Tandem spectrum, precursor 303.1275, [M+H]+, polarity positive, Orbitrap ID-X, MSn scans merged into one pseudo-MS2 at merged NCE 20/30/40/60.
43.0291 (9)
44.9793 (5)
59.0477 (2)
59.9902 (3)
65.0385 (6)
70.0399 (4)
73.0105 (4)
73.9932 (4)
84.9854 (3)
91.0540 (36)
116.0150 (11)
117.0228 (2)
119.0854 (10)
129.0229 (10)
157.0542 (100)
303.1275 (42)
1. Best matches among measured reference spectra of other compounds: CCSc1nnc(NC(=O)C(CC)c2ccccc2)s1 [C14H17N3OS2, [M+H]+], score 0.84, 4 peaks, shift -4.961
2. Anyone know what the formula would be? C15H18N4OS
3. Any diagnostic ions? 91.0540 = benzyl/tropylium
4. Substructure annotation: amide; thioether; benzene ring
5. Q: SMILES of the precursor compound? CCC(C(=O)Nc1nnc2n1CCCS2)c1ccccc1
6. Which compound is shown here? 2-phenyl-N-{5H,6H,7H-[1,2,4]triazolo[3,4-b][1,3]thiazin-3-yl}butanamide
